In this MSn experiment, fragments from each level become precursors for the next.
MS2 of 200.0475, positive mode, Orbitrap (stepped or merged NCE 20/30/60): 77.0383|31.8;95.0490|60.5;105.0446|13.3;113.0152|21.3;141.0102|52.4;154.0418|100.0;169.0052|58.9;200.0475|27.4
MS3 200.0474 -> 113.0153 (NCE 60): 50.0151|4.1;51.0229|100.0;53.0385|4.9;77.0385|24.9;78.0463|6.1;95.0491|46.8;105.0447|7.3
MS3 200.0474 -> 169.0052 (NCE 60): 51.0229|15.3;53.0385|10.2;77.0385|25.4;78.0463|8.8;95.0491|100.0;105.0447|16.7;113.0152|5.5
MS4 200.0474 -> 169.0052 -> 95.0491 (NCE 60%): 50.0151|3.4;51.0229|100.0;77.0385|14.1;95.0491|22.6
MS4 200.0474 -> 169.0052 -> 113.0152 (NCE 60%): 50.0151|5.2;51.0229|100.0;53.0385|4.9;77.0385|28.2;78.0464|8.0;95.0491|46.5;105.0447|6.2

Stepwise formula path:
C9H11ClNO2+ -(C3H5NO2)-> C6H6Cl+
C9H11ClNO2+ -(CH5N)-> C8H6ClO2+ -(C2O2)-> C6H6Cl+
adduct: [M+H]+
formula: C9H10ClNO2
smiles: CNC(C(=O)O)c1ccccc1Cl
